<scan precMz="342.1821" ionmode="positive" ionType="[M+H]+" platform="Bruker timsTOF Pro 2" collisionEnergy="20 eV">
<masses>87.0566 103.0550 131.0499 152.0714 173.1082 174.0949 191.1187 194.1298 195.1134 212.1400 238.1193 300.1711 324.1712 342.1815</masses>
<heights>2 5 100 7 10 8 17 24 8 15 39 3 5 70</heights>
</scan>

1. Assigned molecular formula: C19H23N3O3
2. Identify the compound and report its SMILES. Cc1noc(C)c1CCC(=O)N1CCNC(=O)CC1c1ccccc1
3. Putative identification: 1-[3-(3,5-dimethyl-1,2-oxazol-4-yl)propanoyl]-7-phenyl-1,4-diazepan-5-one
